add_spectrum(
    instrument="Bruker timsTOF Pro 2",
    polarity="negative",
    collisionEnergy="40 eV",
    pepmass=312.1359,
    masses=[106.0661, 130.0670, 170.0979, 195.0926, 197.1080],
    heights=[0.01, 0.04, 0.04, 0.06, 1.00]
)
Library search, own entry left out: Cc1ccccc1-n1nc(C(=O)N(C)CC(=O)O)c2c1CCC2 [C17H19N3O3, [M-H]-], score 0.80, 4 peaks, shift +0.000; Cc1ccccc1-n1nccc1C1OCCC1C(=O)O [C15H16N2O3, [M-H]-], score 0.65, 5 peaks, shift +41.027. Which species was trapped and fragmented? [M-H]-. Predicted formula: C17H19N3O3. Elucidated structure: Cc1ccc(-n2nc(C(=O)NC(C)C(=O)O)c3c2CCC3)cc1.
